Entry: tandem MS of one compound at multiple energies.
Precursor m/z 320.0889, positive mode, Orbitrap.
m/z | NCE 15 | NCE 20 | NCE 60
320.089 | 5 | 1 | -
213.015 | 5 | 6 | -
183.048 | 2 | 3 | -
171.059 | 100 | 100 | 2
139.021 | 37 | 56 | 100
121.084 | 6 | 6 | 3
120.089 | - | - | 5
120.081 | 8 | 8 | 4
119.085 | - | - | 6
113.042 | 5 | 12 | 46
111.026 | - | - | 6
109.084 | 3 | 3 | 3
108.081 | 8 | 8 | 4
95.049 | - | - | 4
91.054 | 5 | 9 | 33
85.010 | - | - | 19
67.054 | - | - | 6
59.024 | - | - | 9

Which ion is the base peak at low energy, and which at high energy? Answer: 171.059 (C7H11N2OS+) and 139.021 (C7H7OS+), respectively.
Question: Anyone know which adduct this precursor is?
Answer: [M+H]+
Question: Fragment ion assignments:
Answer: 171.059 C7H11N2OS+, 139.021 C7H7OS+, 113.042 C6H9S+, 91.054 C7H7+, 85.010 C4H5S+
Question: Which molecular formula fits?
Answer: C15H17N3OS2
Question: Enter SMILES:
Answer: CCc1cc(C(=O)NNC(=S)NCc2ccccc2)cs1
Question: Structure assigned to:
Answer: N-benzyl-2-[(5-ethyl-3-thienyl)carbonyl]hydrazinecarbothioamide
